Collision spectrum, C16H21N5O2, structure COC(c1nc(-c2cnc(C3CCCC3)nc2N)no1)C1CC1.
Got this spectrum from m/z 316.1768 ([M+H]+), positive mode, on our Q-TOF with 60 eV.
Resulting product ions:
85.0655:11[C5H9O+] 94.0406:22[C4H4N3+] 96.0813:8 121.0513:11 134.0600:19 147.0670:49 159.0668:21 161.0822:15 187.0988:5[C10H11N4+] 189.1139:100[C10H13N4+] 204.1250:6[C10H14N5+] 205.1091:8[C10H13N4O+]
